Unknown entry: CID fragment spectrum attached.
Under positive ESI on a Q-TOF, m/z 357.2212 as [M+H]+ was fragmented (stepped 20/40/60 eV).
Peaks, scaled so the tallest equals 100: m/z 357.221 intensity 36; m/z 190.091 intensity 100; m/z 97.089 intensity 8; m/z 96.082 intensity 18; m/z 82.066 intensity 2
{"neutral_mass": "356.2134", "precursor_ion": "C18H33N2O3S+", "fragments": "190.091 C8H16NO2S+; 97.089 C6H11N+; 96.082 C6H10N+", "formula": "C18H32N2O3S", "rdbe": "4", "groups": "amide; sulfone; tertiary amine; pyrrolidine", "name": "2-cyclopentyl-1-[(2S)-1-[2-(ethanesulfonyl)ethyl]pyrrolidine-2-carbonyl]pyrrolidine", "smiles": "CCS(=O)(=O)CCN1CCCC1C(=O)N1CCCC1C1CCCC1"}
